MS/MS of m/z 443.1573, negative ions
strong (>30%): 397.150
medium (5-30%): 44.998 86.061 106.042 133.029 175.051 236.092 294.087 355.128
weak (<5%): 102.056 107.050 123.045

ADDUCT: [M+HCOO]-
NEUTRAL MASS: 398.1590
CANDIDATE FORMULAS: C20H22N4O5 (+0.2 ppm), C17H28F2O6S (+4.1 ppm), C11H27ClF3N6O2P (+4.3 ppm); 59 CHNOPSFCl formulas within 5 ppm
FORMULA: C20H22N4O5
FRAGMENTS: 397.150 C20H21N4O5-; 294.087 C16H12N3O3-; 236.092 C12H14NO4-; 133.029 C8H5O2-; 86.061 C4H8NO-
NAME: Camostat Mesilate
SMILES: CN(C)C(=O)COC(=O)Cc1ccc(OC(=O)c2ccc(N=C(N)N)cc2)cc1
INSTRUMENT: Orbitrap ID-X, MSn scans merged into one pseudo-MS2
COLLISION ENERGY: NCE 15/20/40/60 merged
